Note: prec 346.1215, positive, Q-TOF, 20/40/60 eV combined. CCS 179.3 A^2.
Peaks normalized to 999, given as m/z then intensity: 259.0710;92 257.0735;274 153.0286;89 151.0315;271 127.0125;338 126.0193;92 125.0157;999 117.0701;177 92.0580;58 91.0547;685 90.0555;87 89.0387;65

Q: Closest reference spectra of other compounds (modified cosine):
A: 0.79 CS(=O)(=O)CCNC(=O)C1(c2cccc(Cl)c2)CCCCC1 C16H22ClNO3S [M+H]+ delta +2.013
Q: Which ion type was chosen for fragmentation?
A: [M+H]+
Q: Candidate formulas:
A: C13H23F3NO2PS (+0.9 ppm), C19H20ClNO3 (+3.0 ppm), C15H24NO4PS (-6.2 ppm); 74 CHNOPSFCl formulas within 10 ppm
Q: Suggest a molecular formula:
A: C19H20ClNO3
Q: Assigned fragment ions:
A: 257.0735 C16H14ClO+; 151.0315 C9H8Cl+; 125.0157 C7H6Cl+; 117.0701 C9H9+; 91.0547 C7H7+; 90.0555 C3H8NO2+; 89.0387 C7H5+
Q: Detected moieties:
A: carboxylic acid, amide, benzene ring, aryl chloride
Q: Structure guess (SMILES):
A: CC(NC(=O)C(Cc1ccccc1)Cc1ccc(Cl)cc1)C(=O)O
